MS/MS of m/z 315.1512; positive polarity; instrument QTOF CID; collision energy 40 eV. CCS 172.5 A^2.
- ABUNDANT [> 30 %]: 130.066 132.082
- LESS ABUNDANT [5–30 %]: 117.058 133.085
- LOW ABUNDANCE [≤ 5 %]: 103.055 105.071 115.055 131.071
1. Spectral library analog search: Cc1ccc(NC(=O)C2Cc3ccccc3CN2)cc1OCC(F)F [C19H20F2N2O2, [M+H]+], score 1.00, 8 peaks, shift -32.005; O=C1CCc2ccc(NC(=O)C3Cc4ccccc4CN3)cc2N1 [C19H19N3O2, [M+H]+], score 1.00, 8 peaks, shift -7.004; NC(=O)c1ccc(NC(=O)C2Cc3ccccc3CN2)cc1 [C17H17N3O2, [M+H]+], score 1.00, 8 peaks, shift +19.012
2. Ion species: [M+H]+
3. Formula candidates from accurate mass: C18H19FN2O2 (+2.8 ppm), C10H24ClFN6S (-5.2 ppm), C11H24F2N4S2 (+9.2 ppm); 39 CHNOPSFCl formulas within 10 ppm
4. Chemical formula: C18H19FN2O2
5. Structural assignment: O=C(Nc1cccc(OCCF)c1)C1Cc2ccccc2CN1
